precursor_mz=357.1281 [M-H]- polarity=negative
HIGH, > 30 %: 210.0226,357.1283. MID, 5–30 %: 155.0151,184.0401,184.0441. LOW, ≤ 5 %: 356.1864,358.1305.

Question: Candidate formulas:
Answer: C19H22N2O3S (+0.7 ppm), C13H28Cl2N4OS (-2.0 ppm), C16H26ClF3OS (+2.5 ppm), C11H19ClN10O2 (-7.6 ppm), C12H22F3N4O3P (-7.8 ppm); 90 CHNOPSFCl formulas within 10 ppm
Question: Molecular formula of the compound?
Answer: C19H22N2O3S
Question: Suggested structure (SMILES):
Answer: CS(=O)(=O)c1ccc(CNC(=O)NC2CC(c3ccccc3)C2)cc1
Question: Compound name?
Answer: 1-[(4-methanesulfonylphenyl)methyl]-3-(3-phenylcyclobutyl)urea
Question: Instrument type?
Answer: Bruker timsTOF Pro 2
Question: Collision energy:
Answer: 20 eV
Question: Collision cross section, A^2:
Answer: 197.6
